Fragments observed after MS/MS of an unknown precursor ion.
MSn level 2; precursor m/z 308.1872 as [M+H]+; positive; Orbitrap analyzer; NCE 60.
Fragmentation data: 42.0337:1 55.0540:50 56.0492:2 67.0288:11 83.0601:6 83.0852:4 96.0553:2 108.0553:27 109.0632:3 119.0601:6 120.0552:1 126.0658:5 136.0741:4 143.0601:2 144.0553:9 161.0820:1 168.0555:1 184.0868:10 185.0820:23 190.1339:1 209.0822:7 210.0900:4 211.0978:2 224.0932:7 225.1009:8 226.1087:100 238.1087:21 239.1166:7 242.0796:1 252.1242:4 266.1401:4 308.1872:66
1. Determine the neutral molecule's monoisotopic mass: 307.1797
2. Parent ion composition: C18H22N5+
3. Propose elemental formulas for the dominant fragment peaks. 238.1087 C13H12N5+; 226.1087 C12H12N5+; 225.1009 C12H11N5+; 185.0820 C10H9N4+; 55.0540 C4H7+
4. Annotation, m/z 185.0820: C10H9N4+
5. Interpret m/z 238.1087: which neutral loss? C5H10
6. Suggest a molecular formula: C18H21N5
7. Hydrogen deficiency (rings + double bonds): 11
8. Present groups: aniline nitrogen, benzene ring, piperidine, pyrimidine
9. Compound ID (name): 2-METHYL-1-{5-METHYL-2-PHENYL-[1,2,4]TRIAZOLO[1,5-A]PYRIMIDIN-7-YL}PIPERIDINE
10. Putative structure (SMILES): Cc1cc(N2CCCCC2C)n2nc(-c3ccccc3)nc2n1
